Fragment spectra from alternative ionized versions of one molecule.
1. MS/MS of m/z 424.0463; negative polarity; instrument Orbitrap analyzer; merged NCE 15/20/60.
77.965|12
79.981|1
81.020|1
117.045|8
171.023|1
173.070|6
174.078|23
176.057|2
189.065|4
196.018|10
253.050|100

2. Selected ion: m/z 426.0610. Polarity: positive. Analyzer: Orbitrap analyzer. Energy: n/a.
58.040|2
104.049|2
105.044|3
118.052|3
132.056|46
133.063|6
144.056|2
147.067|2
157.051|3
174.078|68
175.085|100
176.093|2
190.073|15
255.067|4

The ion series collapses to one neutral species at 425.0536 from 424.0463 as [M-H]-, 425.0537 from 426.0610 as [M+H]+.
Question: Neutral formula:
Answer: C15H13F2N7O2S2
Question: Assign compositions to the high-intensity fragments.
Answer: from the [M+H]+ precursor, 174.078 C8H8N5+
Question: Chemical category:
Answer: Benzene and substituted derivatives / Benzenesulfonamides
Question: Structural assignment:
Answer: c1cc(Nc2nc(N)n(C(=S)Nc3c(F)cccc3F)n2)ccc1S(N)(=O)=O
Question: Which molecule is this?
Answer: Cdk1/2 Inhibitor III
